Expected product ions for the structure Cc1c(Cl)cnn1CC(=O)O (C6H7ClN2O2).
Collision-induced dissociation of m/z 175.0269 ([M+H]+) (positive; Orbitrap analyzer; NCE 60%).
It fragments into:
ABUNDANT at m/z 52.018, 60.984, 65.039, 67.042, 75.000, 87.995, 102.011, 129.022 [C5H6ClN2+].
LESS ABUNDANT at m/z 42.034, 48.984, 54.034, 61.979, 66.034 [C4H4N+], 93.045 [C5H5N2+], 94.053 [C5H6N2+].
LOW ABUNDANCE at m/z 66.047.
